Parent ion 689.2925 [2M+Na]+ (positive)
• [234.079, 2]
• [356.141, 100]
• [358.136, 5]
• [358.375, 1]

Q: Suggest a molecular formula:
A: C17H23N3O2S
Q: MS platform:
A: Bruker timsTOF Pro 2
Q: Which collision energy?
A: 20 eV
Q: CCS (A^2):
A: 269.7
